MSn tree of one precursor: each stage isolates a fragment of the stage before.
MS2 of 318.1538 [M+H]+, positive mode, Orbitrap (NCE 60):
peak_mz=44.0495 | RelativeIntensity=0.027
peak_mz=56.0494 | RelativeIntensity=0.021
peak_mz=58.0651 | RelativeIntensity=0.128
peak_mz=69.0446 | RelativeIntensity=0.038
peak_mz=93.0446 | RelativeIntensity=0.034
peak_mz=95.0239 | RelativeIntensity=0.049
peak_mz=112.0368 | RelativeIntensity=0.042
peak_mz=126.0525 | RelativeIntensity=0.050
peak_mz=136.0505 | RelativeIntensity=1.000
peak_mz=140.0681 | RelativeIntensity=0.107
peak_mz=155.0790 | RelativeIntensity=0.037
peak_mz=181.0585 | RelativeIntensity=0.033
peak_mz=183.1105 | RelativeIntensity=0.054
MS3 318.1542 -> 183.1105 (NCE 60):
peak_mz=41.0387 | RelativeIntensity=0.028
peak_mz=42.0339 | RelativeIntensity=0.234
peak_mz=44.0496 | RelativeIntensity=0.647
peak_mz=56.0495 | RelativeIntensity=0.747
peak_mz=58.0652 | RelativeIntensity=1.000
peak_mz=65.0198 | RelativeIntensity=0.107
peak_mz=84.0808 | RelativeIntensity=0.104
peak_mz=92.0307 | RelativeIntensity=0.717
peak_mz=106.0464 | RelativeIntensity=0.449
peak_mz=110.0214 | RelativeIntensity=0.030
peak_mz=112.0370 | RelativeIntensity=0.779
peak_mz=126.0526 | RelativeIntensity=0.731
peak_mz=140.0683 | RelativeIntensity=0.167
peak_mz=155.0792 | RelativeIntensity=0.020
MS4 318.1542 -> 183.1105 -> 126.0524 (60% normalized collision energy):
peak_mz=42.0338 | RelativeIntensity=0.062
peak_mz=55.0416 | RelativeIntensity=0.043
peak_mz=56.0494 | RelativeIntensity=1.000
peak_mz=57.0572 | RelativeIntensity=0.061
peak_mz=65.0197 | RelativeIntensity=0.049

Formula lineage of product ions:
C13H19F3N5O+ -(C6H5N3O)-> C7H14F3N2+ -(C3H7N)-> C4H7F3N+
Anyone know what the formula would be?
C13H18F3N5O
Q: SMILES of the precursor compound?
Cc1nccc(NC(=O)N2CCCN(CC(F)(F)F)CC2)n1
